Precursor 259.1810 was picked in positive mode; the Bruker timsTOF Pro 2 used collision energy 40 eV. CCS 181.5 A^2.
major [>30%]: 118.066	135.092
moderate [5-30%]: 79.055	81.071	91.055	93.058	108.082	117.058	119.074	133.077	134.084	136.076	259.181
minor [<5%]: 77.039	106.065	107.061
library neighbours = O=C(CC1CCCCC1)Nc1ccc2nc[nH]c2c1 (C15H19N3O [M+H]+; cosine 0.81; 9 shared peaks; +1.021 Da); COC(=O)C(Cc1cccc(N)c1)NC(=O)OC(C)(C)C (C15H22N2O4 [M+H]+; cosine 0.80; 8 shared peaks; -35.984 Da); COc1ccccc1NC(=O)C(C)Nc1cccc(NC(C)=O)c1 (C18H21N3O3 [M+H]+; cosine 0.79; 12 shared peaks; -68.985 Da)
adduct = [M+H]+
formula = C16H22N2O
fragments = 135.092 C8H11N2+; 133.077 C8H9N2+; 118.066 C8H8N+; 108.082 C7H10N+; 79.055 C6H7+
groups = amide; aniline nitrogen; benzene ring
smiles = O=C(CCC1CCCC1)Nc1ccc2c(c1)CCN2
